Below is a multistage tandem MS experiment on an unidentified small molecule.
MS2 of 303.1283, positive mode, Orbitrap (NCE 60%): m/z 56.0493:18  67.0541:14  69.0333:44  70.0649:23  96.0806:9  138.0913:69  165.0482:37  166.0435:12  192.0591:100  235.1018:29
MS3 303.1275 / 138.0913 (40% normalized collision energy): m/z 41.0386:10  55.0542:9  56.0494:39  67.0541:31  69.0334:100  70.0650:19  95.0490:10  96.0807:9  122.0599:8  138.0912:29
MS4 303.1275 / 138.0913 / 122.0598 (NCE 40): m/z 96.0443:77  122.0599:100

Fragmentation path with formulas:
C15H19N4OS+, minus C7H7N3S gives C8H12NO+, minus CH4 gives C7H8NO+
Q: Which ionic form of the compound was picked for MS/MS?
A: [M+H]+
Q: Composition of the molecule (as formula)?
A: C15H18N4OS
Q: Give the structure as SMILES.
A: Cc1csc2c(N3CCN(C(=O)C4CC4)CC3)ncnc12
